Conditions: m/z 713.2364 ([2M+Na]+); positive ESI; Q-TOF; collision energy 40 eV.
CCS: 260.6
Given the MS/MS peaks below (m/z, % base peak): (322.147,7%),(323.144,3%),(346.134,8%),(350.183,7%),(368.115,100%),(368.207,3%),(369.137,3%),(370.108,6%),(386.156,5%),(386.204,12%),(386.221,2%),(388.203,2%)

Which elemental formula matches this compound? C18H20ClN3O2.
